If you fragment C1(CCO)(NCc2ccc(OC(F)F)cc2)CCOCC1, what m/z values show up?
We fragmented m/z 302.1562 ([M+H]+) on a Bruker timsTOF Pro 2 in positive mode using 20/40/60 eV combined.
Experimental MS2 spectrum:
- tall (30-100%): 107.049,157.047
- medium (5-30%): 77.039,79.054,81.070,91.054,93.070,99.081,174.073,302.156
- short (0-5%): 111.081
